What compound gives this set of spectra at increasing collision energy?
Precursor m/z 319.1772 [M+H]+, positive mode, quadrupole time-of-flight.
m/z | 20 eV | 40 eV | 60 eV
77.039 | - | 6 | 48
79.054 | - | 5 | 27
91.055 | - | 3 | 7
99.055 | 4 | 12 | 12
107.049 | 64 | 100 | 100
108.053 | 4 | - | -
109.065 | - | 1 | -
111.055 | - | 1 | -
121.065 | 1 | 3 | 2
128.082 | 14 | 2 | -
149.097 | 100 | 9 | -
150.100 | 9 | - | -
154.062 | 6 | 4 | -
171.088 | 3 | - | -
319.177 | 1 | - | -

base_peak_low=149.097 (C10H13O+); base_peak_high=107.049 (C7H7O+)
Annotate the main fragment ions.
149.097 C10H13O+; 128.082 C5H10N3O+; 107.049 C7H7O+; 99.055 C4H7N2O+; 79.054 C6H7+; 77.039 C6H5+
Composition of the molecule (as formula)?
C16H22N4O3
Tentative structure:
Cc1noc(CCNC(=O)NCc2ccccc2OC(C)C)n1
Name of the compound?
3-[2-(3-methyl-1,2,4-oxadiazol-5-yl)ethyl]-1-{[2-(propan-2-yloxy)phenyl]methyl}urea
